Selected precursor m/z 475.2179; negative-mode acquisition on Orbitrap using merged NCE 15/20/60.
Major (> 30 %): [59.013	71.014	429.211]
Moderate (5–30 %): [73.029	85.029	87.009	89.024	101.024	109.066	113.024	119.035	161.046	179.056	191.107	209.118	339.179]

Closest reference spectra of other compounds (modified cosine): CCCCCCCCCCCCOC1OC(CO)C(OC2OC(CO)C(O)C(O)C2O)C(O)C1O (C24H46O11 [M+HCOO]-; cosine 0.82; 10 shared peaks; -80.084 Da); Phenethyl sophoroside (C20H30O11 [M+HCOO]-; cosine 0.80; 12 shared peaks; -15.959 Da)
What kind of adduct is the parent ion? [M+HCOO]-
How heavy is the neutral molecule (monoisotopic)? 430.2203
Possible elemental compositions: C21H34O9 (-1.4 ppm), C17H39ClN4O2S2 (-1.4 ppm), C18H35FO10 (-4.0 ppm), C16H36FN4O4PS (+4.2 ppm); 59 CHNOPSFCl formulas within 5 ppm
Which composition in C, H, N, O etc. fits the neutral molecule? C21H34O9
Annotate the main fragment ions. 429.211 C21H33O9-; 191.107 C12H15O2-; 179.056 C6H11O6-; 109.066 C7H9O-; 87.009 C3H3O3-; 73.029 C3H5O2-; 71.014 C3H3O2-; 59.013 C2H3O2-
Compound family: Lipids and lipid-like molecules > Prenol lipids > Terpene glycosides
What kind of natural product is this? Terpenoids / Sesquiterpenoids
Functional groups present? ketone; alcohol; glycoside
Resolved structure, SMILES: CC1=C2CC(O)(C(C)(C)O)C(OC3OC(CO)C(O)C(O)C3O)CC(C)C2CC1=O
Known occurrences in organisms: Gardenia jasminoides
